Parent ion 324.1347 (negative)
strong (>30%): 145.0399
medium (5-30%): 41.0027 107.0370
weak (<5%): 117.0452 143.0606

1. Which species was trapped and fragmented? [M-H]-
2. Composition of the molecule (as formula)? C18H19N3O3
3. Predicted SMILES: CCOc1ccc(NC(=O)CC2Nc3ccccc3NC2=O)cc1
4. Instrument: Orbitrap ID-X
5. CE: NCE 60%
